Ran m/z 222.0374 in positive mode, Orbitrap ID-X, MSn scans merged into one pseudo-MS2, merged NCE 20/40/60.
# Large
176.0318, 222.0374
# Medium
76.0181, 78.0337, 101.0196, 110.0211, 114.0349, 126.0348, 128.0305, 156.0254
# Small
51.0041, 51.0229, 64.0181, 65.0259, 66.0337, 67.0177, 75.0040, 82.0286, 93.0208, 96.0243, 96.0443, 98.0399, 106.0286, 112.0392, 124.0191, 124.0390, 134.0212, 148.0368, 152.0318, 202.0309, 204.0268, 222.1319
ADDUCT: [M+H]+
NEUTRAL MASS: 221.0300
FORMULA: C8H6F3NO3
SMILES: O=C(O)c1cccn(CC(F)(F)F)c1=O
